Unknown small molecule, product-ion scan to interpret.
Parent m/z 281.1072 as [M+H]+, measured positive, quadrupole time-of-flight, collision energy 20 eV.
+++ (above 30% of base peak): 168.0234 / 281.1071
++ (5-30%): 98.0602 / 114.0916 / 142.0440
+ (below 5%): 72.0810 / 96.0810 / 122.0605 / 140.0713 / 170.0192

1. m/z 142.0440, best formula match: C5H8N3S+
2. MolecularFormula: C12H16N4O2S
3. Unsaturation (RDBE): 7
4. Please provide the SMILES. N(C(=O)N1CCC2CC2(O)C1)c1nnc(C2CC2)s1
